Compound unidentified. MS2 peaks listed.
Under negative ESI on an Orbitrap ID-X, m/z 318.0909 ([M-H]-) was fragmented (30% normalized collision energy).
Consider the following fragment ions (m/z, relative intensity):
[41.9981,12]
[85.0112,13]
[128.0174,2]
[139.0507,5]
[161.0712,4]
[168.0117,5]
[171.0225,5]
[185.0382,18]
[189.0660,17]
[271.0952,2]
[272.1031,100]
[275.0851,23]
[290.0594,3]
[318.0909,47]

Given [M-H]-, one obtains M = 318.0909 + 1.0073 = 319.0982 Da.
Exam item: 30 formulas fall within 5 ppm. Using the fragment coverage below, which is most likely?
C10H18ClN7OS -0.1 ppm, 95%
C11H21F3NO2PS -0.3 ppm, 84%
C12H21ClF3NOS -0.8 ppm, 82%
C15H17N3O3S -2.8 ppm, 100%
C7H19ClFN7O2S -3.7 ppm, 84%
Scoring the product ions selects C15H17N3O3S (mass error -2.8 ppm, RDBE 9).
Given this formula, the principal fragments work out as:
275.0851 C14H15N2O2S-, loss of isocyanic acid (CHNO)
272.1031 C14H14N3O3-, loss of CH2S
189.0660 C10H9N2O2-, loss of C5H7NOS
185.0382 C7H9N2O2S-, loss of C8H7NO
171.0225 C6H7N2O2S-, loss of C9H9NO
168.0117 C7H6NO2S-, loss of C8H10N2O
139.0507 C6H7N2O2-, loss of C9H9NOS
85.0112 C4H5S-, loss of C11H11N3O3
41.9981 CNO-, loss of C14H16N2O2S; cyanate
Cleaved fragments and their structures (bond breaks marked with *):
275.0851 *N(CC(=O)NCc1ccccc1)C(=O)C1(*)CCSC1
185.0382 *CN1C(=O)NC2(CCSC2)C1=O
171.0225 *N1C(=O)NC2(CCSC2)C1=O
85.0112 *C1(*)CCSC1
The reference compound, C1SCCC12NC(=O)N(CC(=O)NCc1ccccc1)C2=O, has the formula C15H17N3O3S.
The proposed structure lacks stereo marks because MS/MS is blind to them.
